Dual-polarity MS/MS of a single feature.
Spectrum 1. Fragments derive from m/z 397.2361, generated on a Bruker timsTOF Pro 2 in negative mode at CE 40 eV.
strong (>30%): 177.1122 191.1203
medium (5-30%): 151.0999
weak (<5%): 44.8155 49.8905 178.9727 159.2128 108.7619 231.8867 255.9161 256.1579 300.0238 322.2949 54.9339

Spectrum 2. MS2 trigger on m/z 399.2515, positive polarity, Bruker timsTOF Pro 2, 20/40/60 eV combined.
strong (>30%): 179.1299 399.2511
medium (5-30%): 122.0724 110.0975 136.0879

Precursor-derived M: 398.2434 from 397.2361 as [M-H]-, 398.2442 from 399.2515 as [M+H]+.
Molecular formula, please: C21H30N6O2. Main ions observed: from the [M-H]- precursor, 191.1203 C11H15N2O-, 151.0999 C7H11N4-. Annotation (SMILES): CCc1ccccc1NC(=O)CN(C)C(=O)C(C)N1CCC(c2nnc[nH]2)CC1.
